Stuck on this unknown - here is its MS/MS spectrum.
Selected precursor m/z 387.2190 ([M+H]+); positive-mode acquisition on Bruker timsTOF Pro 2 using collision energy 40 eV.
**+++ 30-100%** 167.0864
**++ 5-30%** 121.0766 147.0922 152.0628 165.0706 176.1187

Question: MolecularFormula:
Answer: C24H26N4O
Question: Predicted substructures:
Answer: amide, tertiary amine, aniline nitrogen, benzene ring, pyridine, piperazine
Question: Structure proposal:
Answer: O=C(CN1CCN(c2ccccn2)CC1)NC(c1ccccc1)c1ccccc1
